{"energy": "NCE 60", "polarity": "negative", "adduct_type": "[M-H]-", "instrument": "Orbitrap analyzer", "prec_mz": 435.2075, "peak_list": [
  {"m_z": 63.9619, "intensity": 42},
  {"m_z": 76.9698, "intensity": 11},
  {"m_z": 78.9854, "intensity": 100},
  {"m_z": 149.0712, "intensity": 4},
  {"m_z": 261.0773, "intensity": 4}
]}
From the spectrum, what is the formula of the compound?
C21H32N4O4S
Q: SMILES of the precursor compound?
c1cc(C(=O)N2CCN(CC(=O)N3CCCCCC3)CC2)cc(NS(C)(=O)=O)c1C
